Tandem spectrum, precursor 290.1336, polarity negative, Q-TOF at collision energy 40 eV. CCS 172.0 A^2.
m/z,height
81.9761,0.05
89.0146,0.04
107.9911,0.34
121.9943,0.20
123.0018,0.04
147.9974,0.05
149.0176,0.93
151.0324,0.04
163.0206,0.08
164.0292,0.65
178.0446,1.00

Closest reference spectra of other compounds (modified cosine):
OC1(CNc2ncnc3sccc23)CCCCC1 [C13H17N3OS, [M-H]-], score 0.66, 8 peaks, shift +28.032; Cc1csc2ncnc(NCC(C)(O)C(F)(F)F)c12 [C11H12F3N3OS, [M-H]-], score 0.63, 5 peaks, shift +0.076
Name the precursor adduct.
[M-H]-
MONOISOTOPIC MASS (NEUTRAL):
291.1405
Which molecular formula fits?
C15H21N3OS
Elucidated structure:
Cc1nc(NCC2(O)CCCC2(C)C)c2ccsc2n1
